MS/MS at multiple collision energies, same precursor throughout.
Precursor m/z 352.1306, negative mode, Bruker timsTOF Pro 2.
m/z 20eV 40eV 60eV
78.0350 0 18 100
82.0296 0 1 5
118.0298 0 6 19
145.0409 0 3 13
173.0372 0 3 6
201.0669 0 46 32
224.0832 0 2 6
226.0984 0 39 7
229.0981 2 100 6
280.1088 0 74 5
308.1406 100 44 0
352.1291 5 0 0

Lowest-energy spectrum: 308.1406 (C18H18N3O2-) on top. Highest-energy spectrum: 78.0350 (C5H4N-) on top.
ADDUCT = [M-H]-
FRAGMENTS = 308.1406 C18H18N3O2-, 280.1088 C16H14N3O2-, 229.0981 C13H13N2O2-, 226.0984 C13H12N3O-, 201.0669 C11H9N2O2-, 145.0409 C8H5N2O-, 118.0298 C7H4NO-, 78.0350 C5H4N-
FORMULA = C19H19N3O4
SMILES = O=C(Nc1cccc(CNC(=O)C2(C(=O)O)CCC2)c1)c1ccncc1
NAME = 1-({[3-(pyridine-4-amido)phenyl]methyl}carbamoyl)cyclobutane-1-carboxylic acid
